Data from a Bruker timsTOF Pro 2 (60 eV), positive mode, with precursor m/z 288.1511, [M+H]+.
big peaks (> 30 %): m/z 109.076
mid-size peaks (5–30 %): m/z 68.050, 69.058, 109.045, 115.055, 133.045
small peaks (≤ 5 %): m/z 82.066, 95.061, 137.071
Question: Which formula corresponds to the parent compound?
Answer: C16H18FN3O
Question: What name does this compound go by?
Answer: 2-(3,5-dimethyl-1H-pyrazol-4-yl)-1-[2-(3-fluorophenyl)azetidin-1-yl]ethan-1-one
Question: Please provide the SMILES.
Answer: Cc1n[nH]c(C)c1CC(=O)N1CCC1c1cccc(F)c1
